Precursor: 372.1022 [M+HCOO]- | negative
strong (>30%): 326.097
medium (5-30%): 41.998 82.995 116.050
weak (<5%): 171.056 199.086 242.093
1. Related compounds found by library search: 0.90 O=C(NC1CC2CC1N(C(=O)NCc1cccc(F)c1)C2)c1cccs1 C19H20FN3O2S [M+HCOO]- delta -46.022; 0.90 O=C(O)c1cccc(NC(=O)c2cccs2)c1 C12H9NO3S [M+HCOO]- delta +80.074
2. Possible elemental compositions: C17H17N3O2S (-0.5 ppm), C14H15F2N3O4 (+2.9 ppm), C12H20F3N3S2 (-3.3 ppm), C18H18NO3P (+4.8 ppm); 29 CHNOPSFCl formulas within 5 ppm
3. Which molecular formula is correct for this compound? C17H17N3O2S
4. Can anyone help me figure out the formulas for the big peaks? 326.097 C17H16N3O2S-; 82.995 C4H3S-; 41.998 CNO-
5. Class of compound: Indoles and derivatives / Indolecarboxylic acids and derivatives
6. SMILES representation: O=C(NCCCNC(=O)c1cccs1)c1cc2ccccc2[nH]1
7. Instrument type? Orbitrap ID-X
8. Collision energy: stepped or merged NCE 15/20/60
